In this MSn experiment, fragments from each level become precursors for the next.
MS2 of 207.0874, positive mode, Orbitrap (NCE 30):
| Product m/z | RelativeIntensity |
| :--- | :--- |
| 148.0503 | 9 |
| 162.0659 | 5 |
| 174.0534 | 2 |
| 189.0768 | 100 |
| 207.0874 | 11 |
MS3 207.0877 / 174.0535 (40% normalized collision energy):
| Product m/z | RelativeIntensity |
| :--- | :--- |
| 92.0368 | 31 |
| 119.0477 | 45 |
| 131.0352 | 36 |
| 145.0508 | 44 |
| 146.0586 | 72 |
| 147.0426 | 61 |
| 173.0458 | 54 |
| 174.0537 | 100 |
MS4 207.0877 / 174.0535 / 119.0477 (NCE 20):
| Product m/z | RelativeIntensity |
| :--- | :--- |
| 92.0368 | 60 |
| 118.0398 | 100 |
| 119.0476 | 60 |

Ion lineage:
C9H11N4O2+, minus CH5O gives C8H6N4O+, minus C2HNO gives C6H5N3+
Q: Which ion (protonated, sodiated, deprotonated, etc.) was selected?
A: [M+H]+
Q: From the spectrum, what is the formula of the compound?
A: C9H10N4O2
Q: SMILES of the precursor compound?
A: Cn1cc(-c2nn(C)cc2C(=O)O)cn1
